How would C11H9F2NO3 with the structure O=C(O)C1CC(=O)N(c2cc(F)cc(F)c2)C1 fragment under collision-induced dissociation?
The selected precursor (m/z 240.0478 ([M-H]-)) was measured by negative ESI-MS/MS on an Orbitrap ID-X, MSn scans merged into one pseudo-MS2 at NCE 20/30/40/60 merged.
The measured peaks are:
Large: 88.019 [C6H2N-], 128.032 [C6H4F2N-], 196.058 [C10H8F2NO-]
Medium: 86.003 [C6N-], 87.011 [C6HN-], 99.009 [C4H3O3-], 108.025 [C6H3FN-], 154.011 [C7H2F2NO-]
